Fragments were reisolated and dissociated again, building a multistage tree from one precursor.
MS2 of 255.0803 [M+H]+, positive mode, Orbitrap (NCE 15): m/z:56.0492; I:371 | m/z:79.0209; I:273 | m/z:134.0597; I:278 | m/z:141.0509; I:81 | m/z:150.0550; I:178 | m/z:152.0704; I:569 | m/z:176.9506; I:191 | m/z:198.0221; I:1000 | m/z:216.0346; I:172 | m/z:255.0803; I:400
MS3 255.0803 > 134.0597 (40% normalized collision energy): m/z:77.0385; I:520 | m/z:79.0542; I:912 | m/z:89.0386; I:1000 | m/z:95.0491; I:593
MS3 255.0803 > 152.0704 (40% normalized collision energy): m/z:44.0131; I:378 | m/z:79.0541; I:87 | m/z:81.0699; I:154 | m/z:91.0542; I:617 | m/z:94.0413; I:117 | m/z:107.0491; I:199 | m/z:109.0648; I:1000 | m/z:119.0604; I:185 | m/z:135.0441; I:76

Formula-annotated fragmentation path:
C11H15N2O3S+ -(C3H7NO2S)-> C8H8NO+
Candidate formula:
C11H14N2O3S
Give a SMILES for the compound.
Cc1ccc(S(=O)(=O)NC2CC2)cc1C(N)=O
